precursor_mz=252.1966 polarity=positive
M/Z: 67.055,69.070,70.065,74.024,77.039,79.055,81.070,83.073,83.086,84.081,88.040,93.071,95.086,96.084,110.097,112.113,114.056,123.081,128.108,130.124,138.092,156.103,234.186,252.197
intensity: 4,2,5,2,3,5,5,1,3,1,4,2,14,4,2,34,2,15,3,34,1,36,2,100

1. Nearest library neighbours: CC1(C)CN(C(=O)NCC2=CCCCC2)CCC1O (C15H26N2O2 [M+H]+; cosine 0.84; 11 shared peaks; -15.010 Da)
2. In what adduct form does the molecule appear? [M+H]+
3. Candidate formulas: C8H25N7S (+0.4 ppm), C12H26FNO3 (-1.4 ppm), C15H25NO2 (+3.2 ppm), C10H26ClN5 (+6.6 ppm); 5 CHNOPSFCl formulas within 10 ppm
4. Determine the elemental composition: C15H25NO2
5. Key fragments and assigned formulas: 156.103 C8H14NO2+, 130.124 C7H16NO+, 112.113 C7H14N+
6. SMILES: O=C(CC1=CCCCC1)N1CCC(C(C)O)CC1
7. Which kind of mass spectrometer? Bruker timsTOF Pro 2
8. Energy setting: stepped 20/40/60 eV
9. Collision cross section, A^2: 162.6
